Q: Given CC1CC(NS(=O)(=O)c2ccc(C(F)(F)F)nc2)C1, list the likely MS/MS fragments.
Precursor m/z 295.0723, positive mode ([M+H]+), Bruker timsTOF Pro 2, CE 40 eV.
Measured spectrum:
| m/z | rel. int. | ion |
|---|---|---|
| 84.0815 | 8 | C5H10N+ |
| 101.0210 | 3 |  |
| 127.0233 | 4 |  |
| 128.0310 | 15 | C6H4F2N+ |
| 135.0295 | 2 |  |
| 136.0371 | 4 |  |
| 143.0424 | 100 |  |
| 144.0261 | 56 |  |
| 147.0294 | 10 |  |
| 148.0373 | 5 | C6H5F3N+ |
| 164.0322 | 8 |  |
| 207.0039 | 52 | C6H5F2N2O2S+ |
| 211.9991 | 3 | C6H5F3NO2S+ |
| 227.0102 | 51 | C6H6F3N2O2S+ |
Collision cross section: 163.3
